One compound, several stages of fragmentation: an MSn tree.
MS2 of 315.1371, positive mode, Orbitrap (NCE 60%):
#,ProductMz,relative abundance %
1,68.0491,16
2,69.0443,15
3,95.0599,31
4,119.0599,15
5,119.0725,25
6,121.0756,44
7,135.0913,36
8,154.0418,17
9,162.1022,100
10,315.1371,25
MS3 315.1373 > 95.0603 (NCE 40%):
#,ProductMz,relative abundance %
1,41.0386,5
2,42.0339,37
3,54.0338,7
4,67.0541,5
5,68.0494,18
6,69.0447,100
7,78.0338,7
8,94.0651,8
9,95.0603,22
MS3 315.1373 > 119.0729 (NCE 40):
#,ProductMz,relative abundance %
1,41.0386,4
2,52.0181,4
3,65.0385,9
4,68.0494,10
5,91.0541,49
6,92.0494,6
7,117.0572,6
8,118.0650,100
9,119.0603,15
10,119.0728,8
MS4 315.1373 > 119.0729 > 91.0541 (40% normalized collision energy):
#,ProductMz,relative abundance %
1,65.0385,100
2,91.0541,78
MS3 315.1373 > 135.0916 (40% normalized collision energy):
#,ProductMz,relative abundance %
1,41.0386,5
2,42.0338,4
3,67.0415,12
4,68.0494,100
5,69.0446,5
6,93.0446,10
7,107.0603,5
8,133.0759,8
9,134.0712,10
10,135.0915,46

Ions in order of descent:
C17H20ClN4+ -(C9H11ClN3)-> C8H9N+ -(CH2N)-> C7H7+
ADDUCT: [M+H]+
FORMULA: C17H19ClN4
SMILES: Clc1ccc(N2CCN(c3ccnc(C4CC4)n3)CC2)cc1
NAME: 4-[4-(4-chlorophenyl)piperazin-1-yl]-2-cyclopropylpyrimidine
